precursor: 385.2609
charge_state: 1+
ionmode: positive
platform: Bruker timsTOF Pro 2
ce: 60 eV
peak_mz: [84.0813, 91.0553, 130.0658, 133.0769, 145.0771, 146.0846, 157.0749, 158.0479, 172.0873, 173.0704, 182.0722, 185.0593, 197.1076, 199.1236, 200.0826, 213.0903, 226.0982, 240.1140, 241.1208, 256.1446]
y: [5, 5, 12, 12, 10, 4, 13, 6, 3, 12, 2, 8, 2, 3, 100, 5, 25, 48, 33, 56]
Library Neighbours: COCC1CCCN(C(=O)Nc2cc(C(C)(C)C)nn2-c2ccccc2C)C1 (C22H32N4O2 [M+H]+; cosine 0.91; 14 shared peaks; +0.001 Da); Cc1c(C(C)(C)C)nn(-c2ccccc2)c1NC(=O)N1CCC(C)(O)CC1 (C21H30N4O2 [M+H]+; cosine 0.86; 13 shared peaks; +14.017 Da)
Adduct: [M+H]+
Formula: C22H32N4O2
Smiles: CCOC1CCN(C(=O)Nc2cc(C(C)(C)C)nn2-c2ccccc2C)CC1
